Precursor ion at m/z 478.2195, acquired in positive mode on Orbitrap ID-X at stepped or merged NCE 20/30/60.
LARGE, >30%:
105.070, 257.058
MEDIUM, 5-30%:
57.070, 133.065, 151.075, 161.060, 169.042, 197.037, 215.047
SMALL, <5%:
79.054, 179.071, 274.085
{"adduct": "[M+NH4]+", "neutral_mass": "460.1864", "formula": "C22H33ClO8", "precursor_ion": "C22H37ClNO8+", "class": "Monoterpenoids", "smiles": "C(C)(=O)OC1CC2C(COC(=O)CC(C)C)=COC(OC(=O)CC(C)C)C2C1(O)CCl", "name": "Chlorovaltrate K"}
